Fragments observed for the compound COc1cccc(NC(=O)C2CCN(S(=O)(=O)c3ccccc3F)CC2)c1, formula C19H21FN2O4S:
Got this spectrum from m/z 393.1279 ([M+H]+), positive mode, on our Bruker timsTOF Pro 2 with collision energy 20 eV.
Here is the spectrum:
strong (>30%): 242.065 [C11H13FNO2S+] 270.060 [C12H13FNO3S+]
medium (5-30%): 188.019 [C7H7FNO2S+] 393.128 [C19H22FN2O4S+]
weak (<5%): 124.077 158.992 [C6H4FO2S+]
